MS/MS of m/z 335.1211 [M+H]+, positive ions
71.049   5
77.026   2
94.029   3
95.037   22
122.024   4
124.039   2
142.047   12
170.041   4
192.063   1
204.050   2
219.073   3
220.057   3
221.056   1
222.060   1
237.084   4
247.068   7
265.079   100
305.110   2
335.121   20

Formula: C17H16F2N2O3
Smiles: CN(C(=O)c1ccnc(OC2CCOC2)c1)c1ccc(F)c(F)c1
Instrument: Bruker timsTOF Pro 2
Collision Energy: 20/40/60 eV combined
Ccs: 174.8
